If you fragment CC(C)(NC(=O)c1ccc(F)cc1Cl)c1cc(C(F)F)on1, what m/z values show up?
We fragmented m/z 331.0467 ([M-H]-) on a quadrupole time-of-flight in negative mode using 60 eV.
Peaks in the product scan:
       MZ Intensity       Ion
  65.9992        68
  70.0113        31
  70.9942        92
 118.0108      1000 C4H2F2NO-
